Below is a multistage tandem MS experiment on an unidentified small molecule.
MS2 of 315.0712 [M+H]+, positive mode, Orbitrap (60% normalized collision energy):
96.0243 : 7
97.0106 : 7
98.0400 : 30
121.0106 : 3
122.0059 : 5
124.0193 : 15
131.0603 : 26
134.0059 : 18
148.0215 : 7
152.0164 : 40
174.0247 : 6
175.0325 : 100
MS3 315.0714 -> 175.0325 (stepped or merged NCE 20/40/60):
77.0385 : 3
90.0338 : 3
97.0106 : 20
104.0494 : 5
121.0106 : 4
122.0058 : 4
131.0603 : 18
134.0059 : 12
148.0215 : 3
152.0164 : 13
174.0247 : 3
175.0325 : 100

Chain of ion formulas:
C15H12FN4OS+ -(C6H5FN2O)-> C9H7N2S+
Formula	C15H11FN4OS
Smiles	O=C(NCc1nccnc1-c1cccs1)c1ccncc1F
